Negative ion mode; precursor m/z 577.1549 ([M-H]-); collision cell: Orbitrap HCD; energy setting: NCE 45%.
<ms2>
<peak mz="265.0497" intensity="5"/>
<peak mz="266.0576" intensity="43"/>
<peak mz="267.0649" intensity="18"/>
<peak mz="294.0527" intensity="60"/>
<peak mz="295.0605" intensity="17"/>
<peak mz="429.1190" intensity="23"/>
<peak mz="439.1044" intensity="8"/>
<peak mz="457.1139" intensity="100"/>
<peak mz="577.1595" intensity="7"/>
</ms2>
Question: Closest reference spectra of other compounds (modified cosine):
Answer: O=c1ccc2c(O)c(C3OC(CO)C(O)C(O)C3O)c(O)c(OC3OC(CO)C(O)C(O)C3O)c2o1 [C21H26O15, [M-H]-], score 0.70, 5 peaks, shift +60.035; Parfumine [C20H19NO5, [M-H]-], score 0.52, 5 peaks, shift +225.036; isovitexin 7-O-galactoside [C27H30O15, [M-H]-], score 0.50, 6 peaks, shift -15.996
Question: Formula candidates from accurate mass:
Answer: C18H33Cl2F5N6O3S (-1.8 ppm), C27H30O14 (-2.4 ppm), C21H35Cl2F2N4O6P (-3.0 ppm); 404 CHNOPSFCl formulas within 5 ppm
Question: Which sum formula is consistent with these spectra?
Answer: C27H30O14
Question: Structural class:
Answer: Phenylpropanoids and polyketides / Isoflavonoids
Question: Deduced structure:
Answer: O=c1c(-c2ccc(OC3OC(CO)C(O)C(O)C3O)cc2)coc2c(C3OC(CO)C(O)C(O)C3O)c(O)ccc12
